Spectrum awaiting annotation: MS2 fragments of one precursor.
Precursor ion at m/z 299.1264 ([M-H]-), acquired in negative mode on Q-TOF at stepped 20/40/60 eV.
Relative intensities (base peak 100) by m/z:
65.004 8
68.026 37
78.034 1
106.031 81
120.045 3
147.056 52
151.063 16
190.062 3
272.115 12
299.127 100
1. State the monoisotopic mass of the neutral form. 300.1335
2. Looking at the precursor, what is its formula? C14H15N6O2-
3. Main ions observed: 151.063 C6H7N4O-, 147.056 C8H7N2O-, 68.026 C2H2N3-, 65.004 C4HO-
4. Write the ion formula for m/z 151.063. C6H7N4O-
5. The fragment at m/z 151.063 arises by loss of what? C8H8N2O
6. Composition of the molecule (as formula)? C14H16N6O2
7. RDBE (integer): 10
8. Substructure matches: amide; pyridine
9. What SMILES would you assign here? Cc1cc(C(=O)NCCCn2cncn2)c2c(C)noc2n1
